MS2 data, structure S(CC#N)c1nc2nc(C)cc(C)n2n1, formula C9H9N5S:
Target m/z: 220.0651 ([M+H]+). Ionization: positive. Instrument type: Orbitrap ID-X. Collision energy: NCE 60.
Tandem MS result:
strong (>30%): 134.0712
medium (5-30%): 125.0708 180.0467 [C7H8N4S+]
weak (<5%): 66.0336 67.0288 107.0476 107.0602 108.0681 137.0168 138.0246 153.0356 179.0390 [C7H7N4S+]
